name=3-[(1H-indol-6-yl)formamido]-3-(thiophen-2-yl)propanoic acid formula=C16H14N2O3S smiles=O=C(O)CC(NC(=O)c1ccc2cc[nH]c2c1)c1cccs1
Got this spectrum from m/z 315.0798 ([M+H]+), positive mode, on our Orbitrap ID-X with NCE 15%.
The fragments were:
> 113.005 4
> 118.065 5 C8H8N+
> 144.044 68 C9H6NO+
> 155.016 21 C7H7O2S+
> 161.071 100 C9H9N2O+
